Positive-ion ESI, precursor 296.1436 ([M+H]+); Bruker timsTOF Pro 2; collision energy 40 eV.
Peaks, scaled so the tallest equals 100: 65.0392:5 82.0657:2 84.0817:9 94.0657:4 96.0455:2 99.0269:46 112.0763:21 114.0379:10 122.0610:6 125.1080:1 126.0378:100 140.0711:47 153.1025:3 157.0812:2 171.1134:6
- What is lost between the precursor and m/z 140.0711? C7H12N2S
- Which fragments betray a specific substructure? 84.0817 = tetrahydropyridinium (piperidine type)
- Formula: C14H21N3O2S
- What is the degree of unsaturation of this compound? 6
- Inferred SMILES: CCc1cnc(CN(C)C(=O)C2CCN(C)C(=O)C2)s1
- What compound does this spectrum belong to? N-[(5-ethyl-1,3-thiazol-2-yl)methyl]-N,1-dimethyl-2-oxopiperidine-4-carboxamide
